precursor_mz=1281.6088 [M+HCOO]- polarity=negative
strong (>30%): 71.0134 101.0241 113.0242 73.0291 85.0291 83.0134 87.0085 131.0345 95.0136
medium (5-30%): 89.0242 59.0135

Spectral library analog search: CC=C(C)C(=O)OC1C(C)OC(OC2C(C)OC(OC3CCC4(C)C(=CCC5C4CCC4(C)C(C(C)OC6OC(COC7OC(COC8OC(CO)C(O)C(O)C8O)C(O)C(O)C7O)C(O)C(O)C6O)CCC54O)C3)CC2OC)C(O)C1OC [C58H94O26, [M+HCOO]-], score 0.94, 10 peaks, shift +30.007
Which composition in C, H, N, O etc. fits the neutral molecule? C59H96O27
Determine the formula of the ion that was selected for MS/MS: C60H97O29-
Chemical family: Lipids and lipid-like molecules > Prenol lipids > Terpene glycosides
Biosynthetic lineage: Terpenoids / Triterpenoids
Can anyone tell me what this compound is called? Primulic acid 2
What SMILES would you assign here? CC1OC(OC2C(OC3C(O)C(C(=O)O)OC(OC4CCC5(C)C(CCC6(C)C5CCC57OCC8(CCC(C)(C)CC85)C(O)CC67C)C4(C)C)C3OC3OC(CO)C(OC4OCC(O)C(O)C4O)C(O)C3O)OC(CO)C(O)C2O)C(O)C(O)C1O
Instrument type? Orbitrap ID-X
Energy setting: NCE 15/20/60 merged
